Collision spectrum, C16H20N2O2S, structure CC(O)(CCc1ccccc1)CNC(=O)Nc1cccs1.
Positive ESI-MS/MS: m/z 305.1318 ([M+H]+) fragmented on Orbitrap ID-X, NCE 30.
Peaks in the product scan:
mz,intensity
91.0539,10
105.0693,3
117.0699,3
133.1008,8
135.0800,4
171.0223,9
177.1273,20
187.1229,100
223.0790,34
305.1326,10
